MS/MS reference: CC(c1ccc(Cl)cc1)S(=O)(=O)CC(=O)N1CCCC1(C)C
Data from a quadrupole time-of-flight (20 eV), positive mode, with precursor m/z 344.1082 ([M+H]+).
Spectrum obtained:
100.1140: 2 <C6H14N+>
103.0556: 2 <C8H7+>
126.0933: 3 <C7H12NO+>
139.0317: 59 <C8H8Cl+>
141.1153: 8 <C8H15NO+>
142.1237: 100 <C8H16NO+>
188.0754: 5 <C8H14NO2S+>
206.0855: 81 <C8H16NO3S+>
CCS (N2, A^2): 172.3
